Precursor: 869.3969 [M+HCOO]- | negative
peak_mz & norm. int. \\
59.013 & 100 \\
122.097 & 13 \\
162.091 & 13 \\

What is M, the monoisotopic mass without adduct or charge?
824.3996
Formula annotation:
C46H56N4O10
Which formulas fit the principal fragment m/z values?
122.097 C8H12N-, 59.013 C2H3O2-
Which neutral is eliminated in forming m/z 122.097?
C39H45N3O12
Which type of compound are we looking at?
Vinca alkaloids
Structural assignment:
CCC1(O)CC2CN(CCc3c([nH]c4ccccc34)C(C(=O)OC)(c3cc4c(cc3OC)N(C=O)C3C(O)(C(=O)OC)C(OC(C)=O)C5(CC)C=CCN6CCC43C65)C2)C1
Proposed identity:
vincristine
Reported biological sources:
Catharanthus roseus, Taxus cuspidata
Instrument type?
Orbitrap ID-X
Collision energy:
NCE 60%
